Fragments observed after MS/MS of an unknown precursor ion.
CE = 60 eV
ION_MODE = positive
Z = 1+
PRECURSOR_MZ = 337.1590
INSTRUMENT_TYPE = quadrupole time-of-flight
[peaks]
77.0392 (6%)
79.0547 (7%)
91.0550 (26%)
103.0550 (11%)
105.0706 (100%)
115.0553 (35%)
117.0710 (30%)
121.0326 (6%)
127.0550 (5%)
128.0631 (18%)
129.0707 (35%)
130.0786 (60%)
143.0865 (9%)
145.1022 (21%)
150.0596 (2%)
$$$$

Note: [M+H]+ assumed; M = 337.1590 - 1.0073 = 336.1517 Da.
Elemental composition C17H24N2O3S (+2.9 ppm, RDBE 7), picked from 50 formulas within 10 ppm.
Sub-formulas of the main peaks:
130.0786 C10H10+, loss of C7H15N2O3S
129.0707 C10H9+, loss of C7H16N2O3S
117.0710 C9H9+, loss of C8H16N2O3S
115.0553 C9H7+, loss of C8H18N2O3S
105.0706 C8H9+, loss of C9H16N2O3S
For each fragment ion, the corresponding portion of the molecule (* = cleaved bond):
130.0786 *c1ccccc1C(*)C1CC1
129.0707 *c1ccccc1C(*)C1CC1
105.0706 *C(*)c1ccccc1C
Correct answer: Cc1ccccc1C(NC(=O)N1CCCS(=O)(=O)CC1)C1CC1 with formula C17H24N2O3S
